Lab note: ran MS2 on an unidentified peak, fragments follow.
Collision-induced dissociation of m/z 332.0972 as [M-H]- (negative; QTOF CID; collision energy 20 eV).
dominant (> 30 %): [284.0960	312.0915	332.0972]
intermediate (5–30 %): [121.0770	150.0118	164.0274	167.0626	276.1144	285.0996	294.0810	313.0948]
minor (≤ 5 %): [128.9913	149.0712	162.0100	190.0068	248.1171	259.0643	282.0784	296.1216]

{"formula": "C17H17ClFN3O", "smiles": "O=C(NC1CC1c1c(F)cccc1Cl)c1[nH]nc2c1CCCC2"}
